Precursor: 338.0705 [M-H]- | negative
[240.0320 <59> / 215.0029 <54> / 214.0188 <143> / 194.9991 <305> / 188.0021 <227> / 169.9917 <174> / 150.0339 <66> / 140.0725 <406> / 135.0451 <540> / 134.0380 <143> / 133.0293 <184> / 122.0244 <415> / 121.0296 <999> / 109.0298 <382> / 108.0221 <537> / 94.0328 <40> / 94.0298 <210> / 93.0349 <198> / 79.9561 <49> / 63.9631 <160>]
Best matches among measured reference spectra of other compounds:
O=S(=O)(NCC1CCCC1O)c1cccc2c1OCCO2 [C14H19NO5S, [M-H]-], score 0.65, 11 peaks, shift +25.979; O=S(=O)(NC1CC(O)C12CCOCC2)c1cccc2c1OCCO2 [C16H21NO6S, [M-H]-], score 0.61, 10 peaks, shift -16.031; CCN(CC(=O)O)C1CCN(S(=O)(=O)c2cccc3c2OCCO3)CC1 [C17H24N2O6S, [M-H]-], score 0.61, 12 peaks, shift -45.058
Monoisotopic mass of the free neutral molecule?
339.0777
Elemental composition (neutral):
C15H17NO6S
For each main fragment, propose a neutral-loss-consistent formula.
135.0451 C8H7O2-; 121.0296 C7H5O2-; 108.0221 C6H4O2-
Inferred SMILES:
O1CCOc2cccc(S(=O)(=O)N3C4CCC3C(C(=O)O)C4)c21
Name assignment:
7-(2,3-dihydro-1,4-benzodioxine-5-sulfonyl)-7-azabicyclo[2.2.1]heptane-2-carboxylic acid
Instrument:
Bruker timsTOF Pro 2
Collision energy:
60 eV
Collision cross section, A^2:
168.7
